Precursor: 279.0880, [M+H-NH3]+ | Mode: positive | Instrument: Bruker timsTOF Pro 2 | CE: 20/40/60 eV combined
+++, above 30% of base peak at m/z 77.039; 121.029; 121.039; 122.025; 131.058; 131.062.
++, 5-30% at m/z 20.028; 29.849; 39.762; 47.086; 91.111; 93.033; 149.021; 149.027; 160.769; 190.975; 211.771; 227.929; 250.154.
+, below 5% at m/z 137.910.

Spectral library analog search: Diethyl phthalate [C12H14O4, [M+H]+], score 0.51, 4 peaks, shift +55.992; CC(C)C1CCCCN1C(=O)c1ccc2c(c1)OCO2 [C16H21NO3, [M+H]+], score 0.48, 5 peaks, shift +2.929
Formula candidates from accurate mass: C15H13N5O2 (+1.2 ppm), C15H21NOS2 (+2.8 ppm), C14H17NO6 (+5.7 ppm), C7H18ClN9S (-7.3 ppm); 28 CHNOPSFCl formulas within 10 ppm
Formula: C15H13N5O2
Contained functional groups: amide, benzene ring
Candidate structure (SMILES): NC(=O)c1ccc(OCc2nnnn2-c2ccccc2)cc1
